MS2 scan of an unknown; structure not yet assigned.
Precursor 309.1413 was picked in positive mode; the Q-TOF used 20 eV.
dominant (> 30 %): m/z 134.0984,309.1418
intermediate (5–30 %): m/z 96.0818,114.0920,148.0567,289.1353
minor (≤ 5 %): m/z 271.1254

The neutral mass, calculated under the [M+H]+ assumption, is 309.1413 - 1.0073 = 308.1340 Da.
Elemental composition C16H18F2N2O2 (+1.3 ppm, RDBE 8), picked from 33 formulas within 10 ppm.
Proposed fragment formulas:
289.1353 C16H18FN2O2+, loss of hydrogen fluoride (FH)
134.0984 C6H13FNO+, loss of C10H6FNO
114.0920 C6H12NO+, loss of C10H7F2NO
96.0818 C6H10N+, loss of C10H9F2NO2
Formula C16H18F2N2O2 - structure O=C(Cc1c[nH]c2cc(F)ccc12)N1CCCC(F)(CO)C1.
